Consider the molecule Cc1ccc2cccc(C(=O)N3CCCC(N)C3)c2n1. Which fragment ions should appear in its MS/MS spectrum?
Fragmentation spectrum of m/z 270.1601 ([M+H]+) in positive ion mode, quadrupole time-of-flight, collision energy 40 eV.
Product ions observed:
170.0605 : 100, 142.0656 : 42, 115.0548 : 21
Ion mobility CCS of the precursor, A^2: 160.8
